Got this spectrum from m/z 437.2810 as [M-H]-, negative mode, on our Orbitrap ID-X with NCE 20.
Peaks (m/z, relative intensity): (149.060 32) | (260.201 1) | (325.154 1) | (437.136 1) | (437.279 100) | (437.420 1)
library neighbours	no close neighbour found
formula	C27H38N2O3
fragments	149.060 C9H9O2-
smiles	CCCC(N(NC(=O)c1cccc(OC)c1CC)C(=O)c1cc(C)cc(C)c1)C(C)(C)C
name	Veledimex
